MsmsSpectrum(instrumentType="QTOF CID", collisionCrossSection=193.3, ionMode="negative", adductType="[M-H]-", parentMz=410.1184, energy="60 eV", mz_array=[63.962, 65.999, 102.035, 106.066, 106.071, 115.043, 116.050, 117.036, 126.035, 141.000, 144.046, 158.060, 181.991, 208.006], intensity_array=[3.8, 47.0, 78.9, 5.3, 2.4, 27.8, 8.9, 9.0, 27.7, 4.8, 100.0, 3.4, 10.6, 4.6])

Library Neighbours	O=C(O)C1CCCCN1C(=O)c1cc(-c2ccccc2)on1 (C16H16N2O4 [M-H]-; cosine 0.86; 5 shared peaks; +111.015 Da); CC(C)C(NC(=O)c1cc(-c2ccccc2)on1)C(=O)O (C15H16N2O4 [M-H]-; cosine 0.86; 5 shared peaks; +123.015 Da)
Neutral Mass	411.1253
Formula	C21H21N3O4S
Smiles	Cc1ccc(N2CCCC(NS(=O)(=O)c3ccccc3-c3ccno3)C2=O)cc1
